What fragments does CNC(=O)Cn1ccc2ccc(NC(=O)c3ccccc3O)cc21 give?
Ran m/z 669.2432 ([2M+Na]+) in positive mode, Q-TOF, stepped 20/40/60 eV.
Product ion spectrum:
INTENSE [30-100%]: 346.1170 [C18H17N3NaO3+]. MODERATE [5-30%]: 226.0952 [C11H13N3NaO+]. FAINT [0-5%]: 204.1129 [C11H14N3O+]	294.1145.
